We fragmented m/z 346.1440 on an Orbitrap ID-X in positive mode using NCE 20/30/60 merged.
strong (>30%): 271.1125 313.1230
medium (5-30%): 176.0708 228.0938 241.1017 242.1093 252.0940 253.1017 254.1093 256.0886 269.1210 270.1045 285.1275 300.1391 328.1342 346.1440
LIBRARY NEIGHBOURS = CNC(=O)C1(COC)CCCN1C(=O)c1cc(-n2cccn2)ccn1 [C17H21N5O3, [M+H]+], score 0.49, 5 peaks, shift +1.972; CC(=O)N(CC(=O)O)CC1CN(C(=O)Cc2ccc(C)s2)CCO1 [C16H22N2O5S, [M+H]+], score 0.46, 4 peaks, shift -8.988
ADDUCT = [M+H]+
NEUTRAL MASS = 345.1365
CANDIDATE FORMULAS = C22H19NO3 (+0.7 ppm), C12H17F2N7O3 (+1.8 ppm), C17H28ClNS2 (+4.5 ppm); 32 CHNOPSFCl formulas within 5 ppm
FORMULA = C22H19NO3
NAME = HDAC8-IN-1
SMILES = COc1ccc(C=CC(=O)NO)c(-c2ccc(-c3ccccc3)cc2)c1
